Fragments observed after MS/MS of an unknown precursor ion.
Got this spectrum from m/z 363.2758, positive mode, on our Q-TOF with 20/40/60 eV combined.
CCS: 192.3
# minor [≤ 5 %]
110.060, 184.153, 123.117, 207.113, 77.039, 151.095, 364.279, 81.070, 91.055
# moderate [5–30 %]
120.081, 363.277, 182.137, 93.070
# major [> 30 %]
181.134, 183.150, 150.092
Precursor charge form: [M+H]+. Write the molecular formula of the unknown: C20H34N4O2. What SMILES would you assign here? COc1c(C)cnc(CN(C)C(=O)NC2CC(C)(C)NC(C)(C)C2)c1C. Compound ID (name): 3-[(4-methoxy-3,5-dimethylpyridin-2-yl)methyl]-3-methyl-1-(2,2,6,6-tetramethylpiperidin-4-yl)urea.
